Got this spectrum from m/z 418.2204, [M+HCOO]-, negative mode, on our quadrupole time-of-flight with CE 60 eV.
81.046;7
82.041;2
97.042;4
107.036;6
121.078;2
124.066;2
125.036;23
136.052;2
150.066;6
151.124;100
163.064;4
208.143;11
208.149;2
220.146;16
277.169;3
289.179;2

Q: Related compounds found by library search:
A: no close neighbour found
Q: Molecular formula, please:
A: C18H27N7O2
Q: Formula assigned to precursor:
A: C19H28N7O4-
Q: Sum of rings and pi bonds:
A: 9
Q: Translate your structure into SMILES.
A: CCC(CC)n1nc(C(=O)N2Cc3nnc(C)n3CC2C(=O)NC)cc1C
